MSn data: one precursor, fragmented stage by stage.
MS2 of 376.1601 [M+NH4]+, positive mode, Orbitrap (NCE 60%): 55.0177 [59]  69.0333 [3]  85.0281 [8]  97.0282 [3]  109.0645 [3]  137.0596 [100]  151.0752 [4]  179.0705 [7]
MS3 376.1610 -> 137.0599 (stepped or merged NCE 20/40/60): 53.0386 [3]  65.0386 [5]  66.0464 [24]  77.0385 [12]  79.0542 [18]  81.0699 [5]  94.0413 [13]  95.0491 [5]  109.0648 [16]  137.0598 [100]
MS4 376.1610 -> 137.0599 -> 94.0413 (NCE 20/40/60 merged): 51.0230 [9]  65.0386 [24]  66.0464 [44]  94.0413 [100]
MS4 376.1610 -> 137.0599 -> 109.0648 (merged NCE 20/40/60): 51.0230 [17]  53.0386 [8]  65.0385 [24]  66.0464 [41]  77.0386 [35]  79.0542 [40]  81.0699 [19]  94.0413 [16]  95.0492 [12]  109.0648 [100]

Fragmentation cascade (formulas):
C16H26NO9+ -(C8H17NO7)-> C8H9O2+ -(C2H3O)-> C6H6O+
C16H26NO9+ -(C8H17NO7)-> C8H9O2+ -(CO)-> C7H9O+
- Give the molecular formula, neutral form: C16H22O9
- 2D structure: COc1ccc(CCC(=O)O)c(OC2OC(CO)C(O)C(O)C2O)c1
